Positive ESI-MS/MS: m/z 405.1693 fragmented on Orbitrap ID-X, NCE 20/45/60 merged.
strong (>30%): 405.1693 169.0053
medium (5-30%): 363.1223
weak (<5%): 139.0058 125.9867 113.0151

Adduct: [M+H]+. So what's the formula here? C20H25ClN4O3. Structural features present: amide; methoxy; benzene ring; piperazine; pyrimidine; aryl chloride. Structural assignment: c1(Cl)ccc(OC)c(C(=O)N2CCN(c3cc(OCCC)nc(C)n3)CC2)c1.
